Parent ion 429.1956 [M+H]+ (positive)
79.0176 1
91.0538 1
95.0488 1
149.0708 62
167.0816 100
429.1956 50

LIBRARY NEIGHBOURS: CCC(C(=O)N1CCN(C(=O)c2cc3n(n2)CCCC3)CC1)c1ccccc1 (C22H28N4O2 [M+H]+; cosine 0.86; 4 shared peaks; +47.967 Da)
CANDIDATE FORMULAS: C22H28N4O3S (+0.3 ppm), C22H25F5N2O (-0.9 ppm), C12H29N8O7P (-3.2 ppm), C14H27ClF2N8O3 (+4.8 ppm); 70 CHNOPSFCl formulas within 5 ppm
FORMULA: C22H28N4O3S
SMILES: O=C(c1cc2n(n1)CCCC2)N1CCN(S(=O)(=O)c2ccc3c(c2)CCCC3)CC1
INSTRUMENT: Orbitrap ID-X
COLLISION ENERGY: stepped or merged NCE 20/45/60
